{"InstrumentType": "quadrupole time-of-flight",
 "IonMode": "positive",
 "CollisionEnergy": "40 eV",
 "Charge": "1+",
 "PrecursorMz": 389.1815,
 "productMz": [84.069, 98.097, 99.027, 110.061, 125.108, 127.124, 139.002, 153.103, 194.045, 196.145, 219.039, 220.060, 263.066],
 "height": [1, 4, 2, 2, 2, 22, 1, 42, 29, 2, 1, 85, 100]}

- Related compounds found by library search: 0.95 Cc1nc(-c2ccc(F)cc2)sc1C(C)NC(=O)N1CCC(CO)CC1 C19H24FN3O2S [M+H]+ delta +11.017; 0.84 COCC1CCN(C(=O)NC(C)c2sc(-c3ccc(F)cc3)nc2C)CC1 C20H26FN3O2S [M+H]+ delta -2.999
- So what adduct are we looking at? [M+H]+
- what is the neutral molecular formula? C20H25FN4OS
- Composition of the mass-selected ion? C20H26FN4OS+
- Annotate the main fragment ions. 263.066 C13H12FN2OS+; 220.060 C12H11FNS+; 153.103 C8H13N2O+
- Degrees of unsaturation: 10
- Functional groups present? tertiary amine; urea; benzene ring; piperazine; thiazole; aryl fluoride
- Name: 4-cyclopropyl-N-{1-[2-(4-fluorophenyl)-4-methyl-1,3-thiazol-5-yl]ethyl}piperazine-1-carboxamide
- Give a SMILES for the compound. Cc1nc(-c2ccc(F)cc2)sc1C(C)NC(=O)N1CCN(C2CC2)CC1
